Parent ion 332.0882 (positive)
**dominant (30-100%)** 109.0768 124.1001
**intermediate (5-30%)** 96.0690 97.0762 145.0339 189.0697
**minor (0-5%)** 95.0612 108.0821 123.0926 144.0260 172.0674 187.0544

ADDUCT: [M+H]+
FORMULA: C13H15F2N3O3S
PRECURSOR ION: C13H16F2N3O3S+
FRAGMENTS: 189.0697 C7H13N2O2S+, 124.1001 C7H12N2+, 97.0762 C5H9N2+, 96.0690 C5H8N2+
SMILES: CCn1nc(C)c(S(=O)(=O)Nc2cc(F)cc(F)c2O)c1C
INSTRUMENT: Bruker timsTOF Pro 2
COLLISION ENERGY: 40 eV
CCS: 167.8
